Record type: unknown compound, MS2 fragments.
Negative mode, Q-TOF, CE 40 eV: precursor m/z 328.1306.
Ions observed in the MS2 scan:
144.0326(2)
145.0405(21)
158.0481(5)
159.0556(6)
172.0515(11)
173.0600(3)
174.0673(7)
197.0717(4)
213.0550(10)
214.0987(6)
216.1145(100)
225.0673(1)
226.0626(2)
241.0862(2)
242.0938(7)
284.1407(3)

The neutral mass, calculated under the [M-H]- assumption, is 328.1306 + 1.0073 = 329.1379 Da.
My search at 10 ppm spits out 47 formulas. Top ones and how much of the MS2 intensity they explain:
C17H19N3O4 +1.0 ppm, 100%
C11H20N7O3P +4.1 ppm, 100%
C10H16FN9O3 +5.7 ppm, 100%
Rather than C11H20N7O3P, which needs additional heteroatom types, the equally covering C17H19N3O4 is selected (+1.0 ppm, RDBE 10).
How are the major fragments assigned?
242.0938 C13H12N3O2-, loss of C4H6O2
216.1145 C12H14N3O-, loss of C5H4O3
214.0987 C12H12N3O-, loss of C5H6O3
174.0673 C9H8N3O-, loss of C8H10O3
172.0515 C9H6N3O-, loss of C8H12O3
159.0556 C9H7N2O-, loss of C8H11NO3
145.0405 C8H5N2O-, loss of C9H13NO3
Pieces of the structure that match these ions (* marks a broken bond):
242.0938 *C(=O)N(Cc1nc2ccccc2c(=O)[nH]1)C(C)C
216.1145 *N(Cc1nc2ccccc2c(=O)[nH]1)C(C)C
214.0987 *N(Cc1nc2ccccc2c(=O)[nH]1)C(C)C
174.0673 *N(*)Cc1nc2ccccc2c(=O)[nH]1
Hit: 2-{[(4-oxo-3,4-dihydroquinazolin-2-yl)methyl](propan-2-yl)carbamoyl}cyclopropane-1-carboxylic acid, C17H19N3O4, CC(C)N(Cc1nc2ccccc2c(=O)[nH]1)C(=O)C1CC1C(=O)O
